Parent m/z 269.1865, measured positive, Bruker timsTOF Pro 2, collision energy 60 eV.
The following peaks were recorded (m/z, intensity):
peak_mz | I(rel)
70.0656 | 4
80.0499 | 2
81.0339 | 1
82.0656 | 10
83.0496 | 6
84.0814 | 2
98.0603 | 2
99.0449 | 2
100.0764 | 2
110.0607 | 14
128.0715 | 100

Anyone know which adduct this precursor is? [M+H]+
Elemental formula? C14H24N2O3
Substructure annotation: carboxylic acid; amide; tertiary amine; pyrrolidine
What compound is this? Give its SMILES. CN(C(=O)CN1CCC(C(=O)O)C1)C1CCCCC1
Identify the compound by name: 1-{[cyclohexyl(methyl)carbamoyl]methyl}pyrrolidine-3-carboxylic acid
